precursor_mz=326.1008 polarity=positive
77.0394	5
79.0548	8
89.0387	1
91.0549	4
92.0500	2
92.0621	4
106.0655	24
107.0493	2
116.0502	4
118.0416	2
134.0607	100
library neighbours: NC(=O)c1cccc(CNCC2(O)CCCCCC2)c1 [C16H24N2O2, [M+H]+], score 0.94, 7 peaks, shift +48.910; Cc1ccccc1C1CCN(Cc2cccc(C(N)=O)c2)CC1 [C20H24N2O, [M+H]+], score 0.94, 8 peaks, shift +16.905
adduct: [M+H]+
formula: C16H14F3NO3
fragments: 106.0655 C7H8N+, 92.0621 C7H8+, 79.0548 C6H7+
smiles: NC(=O)c1cccc(COc2ccccc2OCC(F)(F)F)c1
instrument: Bruker timsTOF Pro 2
collision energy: 40 eV
ccs: 166.0
